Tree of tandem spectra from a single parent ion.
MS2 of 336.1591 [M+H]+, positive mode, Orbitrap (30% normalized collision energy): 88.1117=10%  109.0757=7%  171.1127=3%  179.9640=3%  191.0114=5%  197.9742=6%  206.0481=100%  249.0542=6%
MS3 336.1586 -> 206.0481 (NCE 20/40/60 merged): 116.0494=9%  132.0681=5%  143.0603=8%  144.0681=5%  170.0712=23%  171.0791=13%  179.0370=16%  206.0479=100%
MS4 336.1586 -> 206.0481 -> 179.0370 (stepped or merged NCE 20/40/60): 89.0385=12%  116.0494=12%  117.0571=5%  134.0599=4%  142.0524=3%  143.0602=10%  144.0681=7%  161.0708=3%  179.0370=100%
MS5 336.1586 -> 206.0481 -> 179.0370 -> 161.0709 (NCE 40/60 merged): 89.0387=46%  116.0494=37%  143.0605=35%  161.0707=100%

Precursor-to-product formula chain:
C16H23ClN5O+ -(C6H14N2O)-> C10H9ClN3+ -(CHN)-> C9H8ClN2+
Formula: C16H22ClN5O
Smiles: CC(C)(C)CNC(=O)NCc1ccc(C)nc1-n1cc(Cl)cn1
